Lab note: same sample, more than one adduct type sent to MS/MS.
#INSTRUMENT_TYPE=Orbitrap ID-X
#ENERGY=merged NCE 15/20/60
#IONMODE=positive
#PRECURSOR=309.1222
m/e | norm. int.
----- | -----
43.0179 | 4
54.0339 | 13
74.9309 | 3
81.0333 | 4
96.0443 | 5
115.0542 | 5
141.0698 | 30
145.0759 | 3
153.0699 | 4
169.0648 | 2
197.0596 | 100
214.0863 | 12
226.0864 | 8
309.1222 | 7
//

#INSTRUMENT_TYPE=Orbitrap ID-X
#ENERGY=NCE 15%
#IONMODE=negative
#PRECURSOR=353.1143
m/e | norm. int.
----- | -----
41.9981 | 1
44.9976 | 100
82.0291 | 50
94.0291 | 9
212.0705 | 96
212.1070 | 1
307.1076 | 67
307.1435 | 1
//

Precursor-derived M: 308.1149 from 309.1222 as [M+H]+, 308.1161 from 353.1143 as [M+HCOO]-.
Question: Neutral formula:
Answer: C18H16N2O3
Question: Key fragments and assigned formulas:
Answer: from the [M+H]+ precursor, 226.0864 C14H12NO2+, 214.0863 C13H12NO2+, 197.0596 C13H9O2+, 141.0698 C11H9+, 54.0339 C3H4N+
Question: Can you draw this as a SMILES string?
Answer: Cc1oncc1CNC(=O)c1ccc(Oc2ccccc2)cc1
